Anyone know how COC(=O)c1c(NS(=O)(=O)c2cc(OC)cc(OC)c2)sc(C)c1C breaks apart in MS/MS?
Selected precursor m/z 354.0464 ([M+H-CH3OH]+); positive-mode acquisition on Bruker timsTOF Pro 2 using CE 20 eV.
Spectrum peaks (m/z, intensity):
185.0273|1.00
153.0249|0.57
354.0477|0.55
290.0853|0.17
275.0615|0.07
137.0606|0.04
152.0170|0.02
203.0381|0.02
125.0303|0.02
